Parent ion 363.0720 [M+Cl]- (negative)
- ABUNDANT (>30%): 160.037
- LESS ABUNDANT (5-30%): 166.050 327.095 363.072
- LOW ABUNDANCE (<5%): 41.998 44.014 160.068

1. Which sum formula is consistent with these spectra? C15H15F3N2O3
2. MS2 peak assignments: 327.095 C15H14F3N2O3-, 166.050 C8H8NO3-, 160.037 C7H5F3N-
3. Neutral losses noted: ClH (hydrogen chloride) to 327.095
4. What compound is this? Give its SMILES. O=C(NCCC(O)c1ccco1)Nc1ccc(C(F)(F)F)cc1
5. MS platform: Orbitrap ID-X
6. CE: 20% (normalized)
